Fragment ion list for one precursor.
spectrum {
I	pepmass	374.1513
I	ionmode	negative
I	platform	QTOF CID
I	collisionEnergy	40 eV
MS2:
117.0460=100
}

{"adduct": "[M-H]-", "formula": "C22H21N3O3", "groups": "carboxylic acid; amide; benzene ring; imidazole", "smiles": "O=C(O)C12CC(C(=O)NCc3cccc(Cn4cnc5ccccc54)c3)(C1)C2", "name": "3-[({3-[(1H-1,3-benzodiazol-1-yl)methyl]phenyl}methyl)carbamoyl]bicyclo[1.1.1]pentane-1-carboxylic acid"}
